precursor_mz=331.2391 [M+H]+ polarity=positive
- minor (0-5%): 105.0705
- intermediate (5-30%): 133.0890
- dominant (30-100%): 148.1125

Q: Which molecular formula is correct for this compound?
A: C20H30N2O2
Q: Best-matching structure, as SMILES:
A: CCOC1CC2(CCN(C(=O)C(Cc3ccccc3)N(C)C)C2)C1
Q: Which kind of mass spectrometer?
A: Bruker timsTOF Pro 2
Q: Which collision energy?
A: 40 eV
Q: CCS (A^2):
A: 185.0
